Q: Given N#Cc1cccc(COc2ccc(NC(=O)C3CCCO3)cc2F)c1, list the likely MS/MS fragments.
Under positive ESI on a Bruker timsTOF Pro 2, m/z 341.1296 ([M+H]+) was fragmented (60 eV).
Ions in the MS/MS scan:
71.051|30 89.040|43 90.047|8
98.041|3 116.050|100 123.048|3
125.028|3 126.035|4 127.043|7
136.056|4 137.029|4 151.043|4
153.023|4 164.051|3
